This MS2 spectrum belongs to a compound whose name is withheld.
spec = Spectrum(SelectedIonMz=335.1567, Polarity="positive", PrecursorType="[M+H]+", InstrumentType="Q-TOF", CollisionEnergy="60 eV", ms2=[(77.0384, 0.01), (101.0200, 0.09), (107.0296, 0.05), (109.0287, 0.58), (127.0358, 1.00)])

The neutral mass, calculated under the [M+H]+ assumption, is 335.1567 - 1.0073 = 334.1494 Da.
Mass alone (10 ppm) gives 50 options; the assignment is C18H20F2N2O2, error +0.4 ppm, RDBE 9.
Candidate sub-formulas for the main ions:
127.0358 C7H5F2+, loss of C11H16N2O2
109.0287 C6H5O2+, loss of C12H16F2N2
107.0296 C7H4F+, loss of C11H17FN2O2
Fragment-to-structure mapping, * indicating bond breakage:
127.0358 *Cc1ccc(F)c(F)c1
109.0287 *C(=O)c1ccoc1C
Thus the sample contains N-{1-[(3,4-difluorophenyl)methyl]piperidin-4-yl}-2-methylfuran-3-carboxamide (C18H20F2N2O2), drawn as Cc1occc1C(=O)NC1CCN(Cc2ccc(F)c(F)c2)CC1.
